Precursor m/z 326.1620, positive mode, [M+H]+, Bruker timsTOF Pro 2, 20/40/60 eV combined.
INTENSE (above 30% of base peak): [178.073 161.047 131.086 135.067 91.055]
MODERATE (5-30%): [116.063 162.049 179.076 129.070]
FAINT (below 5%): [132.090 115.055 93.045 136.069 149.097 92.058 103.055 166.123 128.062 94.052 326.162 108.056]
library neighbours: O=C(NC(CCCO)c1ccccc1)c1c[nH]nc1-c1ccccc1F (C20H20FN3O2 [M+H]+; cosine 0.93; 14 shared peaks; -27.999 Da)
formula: C17H19N5O2
smiles: O=C(Nc1nc2ccccn2n1)NC(CCCO)c1ccccc1
name: 1-(4-hydroxy-1-phenylbutyl)-3-{[1,2,4]triazolo[1,5-a]pyridin-2-yl}urea
